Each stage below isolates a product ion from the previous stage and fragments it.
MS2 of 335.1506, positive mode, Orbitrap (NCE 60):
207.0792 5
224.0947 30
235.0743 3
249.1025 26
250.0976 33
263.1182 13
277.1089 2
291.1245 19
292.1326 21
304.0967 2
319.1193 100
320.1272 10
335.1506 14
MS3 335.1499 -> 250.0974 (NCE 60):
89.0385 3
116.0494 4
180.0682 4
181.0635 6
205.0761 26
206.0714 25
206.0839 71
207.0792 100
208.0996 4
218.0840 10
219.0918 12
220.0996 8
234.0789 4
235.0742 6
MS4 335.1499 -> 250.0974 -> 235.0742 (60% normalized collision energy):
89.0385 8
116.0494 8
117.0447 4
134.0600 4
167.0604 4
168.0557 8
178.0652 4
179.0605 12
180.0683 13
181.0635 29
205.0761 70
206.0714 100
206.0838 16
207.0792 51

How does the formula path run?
C19H19N4O2+ -(C4H7NO)-> C15H12N3O+ -(CH3)-> C14H9N3O+
1. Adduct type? [M+H]+
2. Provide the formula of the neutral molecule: C19H18N4O2
3. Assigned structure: COc1ccc(-c2nc3ccc(C4=NNC(=O)CC4C)cc3[nH]2)cc1
4. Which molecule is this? pimobendan
